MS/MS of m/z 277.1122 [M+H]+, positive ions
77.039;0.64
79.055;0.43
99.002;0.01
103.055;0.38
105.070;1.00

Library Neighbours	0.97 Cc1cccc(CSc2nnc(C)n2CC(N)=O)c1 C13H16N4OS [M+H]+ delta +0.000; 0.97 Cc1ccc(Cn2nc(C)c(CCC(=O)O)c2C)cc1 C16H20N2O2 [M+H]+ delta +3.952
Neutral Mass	276.1045
Formula	C13H16N4OS
Rdbe	8
Smiles	S(Cc1ccccc1C)c1nnc(C)n1CC(N)=O
Instrument	Bruker timsTOF Pro 2
Collision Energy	60 eV
Ccs	238.8
